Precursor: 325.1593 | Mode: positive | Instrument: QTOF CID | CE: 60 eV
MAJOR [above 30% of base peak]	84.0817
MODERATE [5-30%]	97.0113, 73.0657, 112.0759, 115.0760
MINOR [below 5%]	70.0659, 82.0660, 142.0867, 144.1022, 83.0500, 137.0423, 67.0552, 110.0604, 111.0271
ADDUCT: [M+H]+
NEUTRAL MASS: 324.1508
FRAGMENTS: 97.0113 C5H5S+; 84.0817 C5H10N+; 73.0657 C4H9O+
DIAGNOSTIC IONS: 84.0817 = tetrahydropyridinium (piperidine type)
FORMULA: C16H24N2O3S
RDBE: 6
SMILES: COC(=O)C1CCCN(C(=O)NCC(C)Cc2cccs2)C1
